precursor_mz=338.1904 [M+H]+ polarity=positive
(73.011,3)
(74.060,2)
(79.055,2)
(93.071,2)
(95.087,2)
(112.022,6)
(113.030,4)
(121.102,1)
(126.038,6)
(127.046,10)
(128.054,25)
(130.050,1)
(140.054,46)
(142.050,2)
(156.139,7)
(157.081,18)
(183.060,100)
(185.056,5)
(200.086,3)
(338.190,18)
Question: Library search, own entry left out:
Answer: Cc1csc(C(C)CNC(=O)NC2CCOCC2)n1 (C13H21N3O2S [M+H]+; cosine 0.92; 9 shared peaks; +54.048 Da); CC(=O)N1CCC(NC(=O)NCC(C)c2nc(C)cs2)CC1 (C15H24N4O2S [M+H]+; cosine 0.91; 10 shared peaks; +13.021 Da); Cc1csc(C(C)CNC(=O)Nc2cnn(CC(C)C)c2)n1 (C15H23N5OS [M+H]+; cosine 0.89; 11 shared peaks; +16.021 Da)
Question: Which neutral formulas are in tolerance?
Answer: C17H27N3O2S (+2.2 ppm), C16H29ClFNO3 (+3.3 ppm), C9H23F4N7O2 (-5.4 ppm), C12H25F2N7S (-8.6 ppm), C16H26F3NO3 (-9.9 ppm); 30 CHNOPSFCl formulas within 10 ppm
Question: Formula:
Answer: C17H27N3O2S
Question: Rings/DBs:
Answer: 6
Question: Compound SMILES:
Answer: Cc1csc(C(C)CNC(=O)NC2CCOC3(CCCC3)C2)n1
Question: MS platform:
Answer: Bruker timsTOF Pro 2
Question: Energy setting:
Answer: stepped 20/40/60 eV
Question: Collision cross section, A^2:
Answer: 187.2
